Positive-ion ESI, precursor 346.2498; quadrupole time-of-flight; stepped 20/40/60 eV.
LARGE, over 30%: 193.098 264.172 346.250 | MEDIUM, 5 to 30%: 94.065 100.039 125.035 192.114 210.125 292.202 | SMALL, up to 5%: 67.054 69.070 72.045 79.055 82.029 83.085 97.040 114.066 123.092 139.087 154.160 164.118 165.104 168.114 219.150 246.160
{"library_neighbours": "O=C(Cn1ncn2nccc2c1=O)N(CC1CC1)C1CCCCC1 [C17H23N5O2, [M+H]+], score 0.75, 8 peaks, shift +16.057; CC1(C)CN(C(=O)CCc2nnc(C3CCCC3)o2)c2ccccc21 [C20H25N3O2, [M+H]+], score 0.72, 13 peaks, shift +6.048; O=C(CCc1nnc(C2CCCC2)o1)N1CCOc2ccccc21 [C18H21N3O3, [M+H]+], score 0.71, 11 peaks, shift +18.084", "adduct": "[M+H]+", "candidate_formulas": "C18H36NO3P (-2.2 ppm), C20H31N3O2 (+2.6 ppm), C19H36ClNO2 (-2.7 ppm), C25H31N (-9.1 ppm); 14 CHNOPSFCl formulas within 10 ppm", "formula": "C20H31N3O2", "fragments": "292.202 C16H26N3O2+, 264.172 C14H22N3O2+, 210.125 C10H16N3O2+, 193.098 C10H13N2O2+, 192.114 C10H14N3O+", "smiles": "O=C(CCc1nnc(C2CCCC2)o1)N(CC1CC1)C1CCCCC1", "name": "N-cyclohexyl-3-(5-cyclopentyl-1,3,4-oxadiazol-2-yl)-N-(cyclopropylmethyl)propanamide"}
